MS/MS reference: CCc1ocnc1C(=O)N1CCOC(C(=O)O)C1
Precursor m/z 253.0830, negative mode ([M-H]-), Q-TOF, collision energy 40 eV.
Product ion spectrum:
> 30 %: 130.051 [C5H8NO3-] 96.046 [C5H6NO-] 137.034 [C6H5N2O2-] 165.066 [C8H9N2O2-]
5–30 %: 121.040 [C6H5N2O-] 108.045 [C6H6NO-] 94.029 [C5H4NO-] 135.055 [C7H7N2O-]
Ion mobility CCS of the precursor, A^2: 153.3
